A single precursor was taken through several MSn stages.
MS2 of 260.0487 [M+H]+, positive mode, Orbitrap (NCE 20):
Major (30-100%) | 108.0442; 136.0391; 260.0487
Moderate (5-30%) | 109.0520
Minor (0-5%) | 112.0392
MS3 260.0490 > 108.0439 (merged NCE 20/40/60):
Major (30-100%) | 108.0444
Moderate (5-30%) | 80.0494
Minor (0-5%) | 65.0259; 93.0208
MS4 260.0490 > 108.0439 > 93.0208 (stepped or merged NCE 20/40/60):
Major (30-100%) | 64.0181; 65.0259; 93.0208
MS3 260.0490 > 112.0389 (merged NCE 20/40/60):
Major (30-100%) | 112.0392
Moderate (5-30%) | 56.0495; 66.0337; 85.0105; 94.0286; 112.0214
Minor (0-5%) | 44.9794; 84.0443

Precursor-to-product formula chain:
C12H10N3O2S+ -(C6H4N2OS)-> C6H6NO+ -(CH3)-> C5H3NO+
Composition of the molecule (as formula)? C12H9N3O2S. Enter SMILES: Cn1c(-c2nc(-c3ccsc3)no2)cccc1=O.
